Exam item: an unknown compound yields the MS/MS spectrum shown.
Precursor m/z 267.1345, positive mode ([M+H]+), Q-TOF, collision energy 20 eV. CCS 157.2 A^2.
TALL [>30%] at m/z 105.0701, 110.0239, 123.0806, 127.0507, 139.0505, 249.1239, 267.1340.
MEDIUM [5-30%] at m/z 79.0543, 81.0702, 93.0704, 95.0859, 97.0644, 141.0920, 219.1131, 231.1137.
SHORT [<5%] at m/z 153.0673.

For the [M+H]+ case the neutral comes to 267.1345 - 1.0073 = 266.1272 Da.
10 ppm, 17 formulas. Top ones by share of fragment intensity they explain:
C13H18N2O4 +2.1 ppm, 94%
C11H20F2N2OS +2.9 ppm, 36%
C7H19N6O3P +6.0 ppm, 69%
C11H15FN6O -7.2 ppm, 40%
Fragment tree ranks C13H18N2O4 first (+2.1 ppm, RDBE 6).
Breaking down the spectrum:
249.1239 C13H17N2O3+, loss of water (H2O)
139.0505 C6H7N2O2+, loss of C7H12O2
127.0507 C5H7N2O2+, loss of C8H12O2
123.0806 C8H11O+, loss of C5H8N2O3
110.0239 C5H4NO2+, loss of C8H15NO2
The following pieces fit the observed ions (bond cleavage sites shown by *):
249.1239 *C1CC(NC(=O)c2coc(C)n2)C12CCOCC2
139.0505 *C(*)NC(=O)c1coc(C)n1
127.0507 *NC(=O)c1coc(C)n1
123.0806 *C1CC(*)C12CCOCC2
In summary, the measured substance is Cc1nc(C(=O)NC2CC(O)C23CCOCC3)co1, of composition C13H18N2O4.
